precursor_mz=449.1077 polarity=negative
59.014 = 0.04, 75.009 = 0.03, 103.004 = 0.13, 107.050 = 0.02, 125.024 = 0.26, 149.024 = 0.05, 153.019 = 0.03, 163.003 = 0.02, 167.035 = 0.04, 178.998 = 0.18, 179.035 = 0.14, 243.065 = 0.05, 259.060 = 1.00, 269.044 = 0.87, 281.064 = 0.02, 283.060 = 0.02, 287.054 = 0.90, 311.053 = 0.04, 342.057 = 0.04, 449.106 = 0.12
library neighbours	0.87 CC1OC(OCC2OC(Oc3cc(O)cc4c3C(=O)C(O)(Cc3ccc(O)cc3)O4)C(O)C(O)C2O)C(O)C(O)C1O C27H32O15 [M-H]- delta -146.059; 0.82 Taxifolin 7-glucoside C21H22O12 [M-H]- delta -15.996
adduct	[M-H]-
candidate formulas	C27H24Cl2O2 (-0.8 ppm), C21H22O11 (-2.7 ppm), C15H27Cl2F2N4O3P (-3.6 ppm), C13H23FN2O14 (+3.7 ppm); 164 CHNOPSFCl formulas within 5 ppm
formula	C21H22O11
fragments	287.054 C15H11O6-, 269.044 C15H9O5-, 259.060 C14H11O5-
class	Flavonoids / Flavonoid glycosides
smiles	O=C1c2c(OC3OC(CO)C(O)C(O)C3O)cc(O)cc2OC1(O)Cc1ccc(O)cc1
name	Hovetrichoside C
reported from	Hovenia trichocarpa
instrument	Orbitrap ID-X
collision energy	30% (normalized)
